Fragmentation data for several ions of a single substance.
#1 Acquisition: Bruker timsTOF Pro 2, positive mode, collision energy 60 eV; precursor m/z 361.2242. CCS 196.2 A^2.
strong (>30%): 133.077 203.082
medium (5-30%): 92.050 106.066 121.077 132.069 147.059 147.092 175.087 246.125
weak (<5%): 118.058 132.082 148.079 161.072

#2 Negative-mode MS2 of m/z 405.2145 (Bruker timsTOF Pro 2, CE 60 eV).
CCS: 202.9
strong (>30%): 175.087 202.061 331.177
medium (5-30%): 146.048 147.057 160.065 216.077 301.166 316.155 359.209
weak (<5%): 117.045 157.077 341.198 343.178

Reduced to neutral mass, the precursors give 360.2169 from 361.2242 as [M+H]+; 360.2163 from 405.2145 as [M+HCOO]-.
FORMULA: C19H28N4O3
FRAGMENTS: from the [M+HCOO]- precursor, 331.177 C17H23N4O3-; 301.166 C16H21N4O2-; 202.061 C10H8N3O2-; 175.087 C10H11N2O-; 147.057 C8H7N2O-
SMILES: CN1CCC(=O)Nc2cc(C(=O)NCCN3CCOC(C)(C)C3)ccc21
NAME: N-[2-(2,2-dimethylmorpholin-4-yl)ethyl]-1-methyl-4-oxo-2,3,4,5-tetrahydro-1H-1,5-benzodiazepine-7-carboxamide
